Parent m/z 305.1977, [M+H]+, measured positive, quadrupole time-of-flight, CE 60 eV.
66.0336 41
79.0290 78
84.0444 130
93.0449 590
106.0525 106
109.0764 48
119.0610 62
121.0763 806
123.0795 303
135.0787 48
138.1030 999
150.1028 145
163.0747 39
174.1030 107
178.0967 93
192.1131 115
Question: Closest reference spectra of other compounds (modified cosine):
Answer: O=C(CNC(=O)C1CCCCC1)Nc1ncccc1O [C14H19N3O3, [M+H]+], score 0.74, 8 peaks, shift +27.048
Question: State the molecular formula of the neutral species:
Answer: C16H24N4O2
Question: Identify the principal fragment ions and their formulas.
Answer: 150.1028 C8H12N3+, 138.1030 C7H12N3+, 123.0795 C8H11O+, 121.0763 C7H9N2+, 84.0444 C4H6NO+
Question: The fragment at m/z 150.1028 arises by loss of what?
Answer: C8H13NO2
Question: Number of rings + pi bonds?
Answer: 7
Question: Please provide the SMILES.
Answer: CC(C)c1nccnc1NC(=O)C1CC(=O)N(C(C)(C)C)C1
